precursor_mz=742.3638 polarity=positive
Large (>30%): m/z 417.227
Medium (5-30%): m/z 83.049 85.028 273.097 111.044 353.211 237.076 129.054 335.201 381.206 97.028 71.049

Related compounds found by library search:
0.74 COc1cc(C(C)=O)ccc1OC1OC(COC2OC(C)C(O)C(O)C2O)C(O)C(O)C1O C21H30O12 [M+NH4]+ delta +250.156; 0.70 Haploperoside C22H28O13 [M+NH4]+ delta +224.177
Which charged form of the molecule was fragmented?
[M+NH4]+
What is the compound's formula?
C36H52O15
What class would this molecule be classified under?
Lipids and lipid-like molecules > Steroids and steroid derivatives > Steroid lactones
NP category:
Terpenoids > Steroids
Library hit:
Hellebrin
What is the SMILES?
CC1OC(OC2CCC3(C=O)C4CCC5(C)C(c6ccc(=O)oc6)CCC5(O)C4CCC3(O)C2)C(O)C(O)C1OC1OC(CO)C(O)C(O)C1O
Dominant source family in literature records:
Ranunculaceae
Which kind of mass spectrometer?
Orbitrap ID-X
Which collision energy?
merged NCE 15/20/60
